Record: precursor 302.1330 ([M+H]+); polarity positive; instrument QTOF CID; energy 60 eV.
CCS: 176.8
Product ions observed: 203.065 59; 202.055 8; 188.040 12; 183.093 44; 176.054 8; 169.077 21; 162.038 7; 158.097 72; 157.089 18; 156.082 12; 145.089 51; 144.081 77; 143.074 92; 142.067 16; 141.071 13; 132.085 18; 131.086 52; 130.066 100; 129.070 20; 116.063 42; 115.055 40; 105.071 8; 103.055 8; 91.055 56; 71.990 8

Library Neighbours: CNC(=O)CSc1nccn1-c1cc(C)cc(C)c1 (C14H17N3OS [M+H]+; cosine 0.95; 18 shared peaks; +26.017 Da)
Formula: C16H19N3OS
Fragments: 203.065 C11H11N2S+, 188.040 C10H8N2S+, 169.077 C11H9N2+, 156.082 C11H10N+, 91.055 C7H7+
Smiles: Cc1cc(C)cc(-n2ccnc2SCC(=O)NC2CC2)c1
